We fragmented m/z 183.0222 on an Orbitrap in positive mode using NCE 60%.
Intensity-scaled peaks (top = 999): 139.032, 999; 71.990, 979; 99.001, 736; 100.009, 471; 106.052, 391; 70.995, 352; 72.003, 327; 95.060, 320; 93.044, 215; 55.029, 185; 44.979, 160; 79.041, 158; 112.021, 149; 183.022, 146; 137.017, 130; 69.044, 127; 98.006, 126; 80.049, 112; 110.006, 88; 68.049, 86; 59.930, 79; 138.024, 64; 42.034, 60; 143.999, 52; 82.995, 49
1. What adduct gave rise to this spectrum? [M+H]+
2. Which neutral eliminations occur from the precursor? CO2 (carbon dioxide) to 139.032, CH2O2 (formic acid (or H2O + CO)) to 137.017
3. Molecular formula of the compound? C7H6N2O2S
4. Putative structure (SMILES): c12ncc(C(=O)O)n1c(C)cs2
